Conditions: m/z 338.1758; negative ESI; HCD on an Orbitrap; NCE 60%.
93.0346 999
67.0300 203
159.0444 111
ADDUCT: [M-H]-
CANDIDATE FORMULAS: C11H23F2N7O3 (+0.1 ppm), C21H25NO3 (-1.1 ppm), C14H31ClN3O2P (-3.4 ppm), C15H31Cl2N3O (-4.0 ppm); 17 CHNOPSFCl formulas within 5 ppm
FORMULA: C21H25NO3
RDBE: 10
SMILES: O1CCCC(NC(=O)C(C)(O)CCc2ccccc2)c2ccccc21
